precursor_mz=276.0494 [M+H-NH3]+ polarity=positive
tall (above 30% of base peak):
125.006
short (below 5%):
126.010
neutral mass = 292.0682
formula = C14H13FN2O2S
smiles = Cc1cscc1C(=O)NC(C(N)=O)c1ccc(F)cc1
instrument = Bruker timsTOF Pro 2
collision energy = 20 eV
ccs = 162.3
